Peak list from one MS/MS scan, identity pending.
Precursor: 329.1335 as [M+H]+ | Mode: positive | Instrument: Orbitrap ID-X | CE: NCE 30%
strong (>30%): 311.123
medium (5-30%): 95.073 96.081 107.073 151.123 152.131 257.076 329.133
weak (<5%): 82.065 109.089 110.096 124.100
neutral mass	328.1257
precursor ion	C15H22FN2O3S+
fragments	311.123 C15H20FN2O2S+; 151.123 C9H15N2+; 107.073 C7H9N+
formula	C15H21FN2O3S
rdbe	6
smiles	O=S(=O)(c1cccc(F)c1)N1CCN(CC(O)C2CC2)CC1
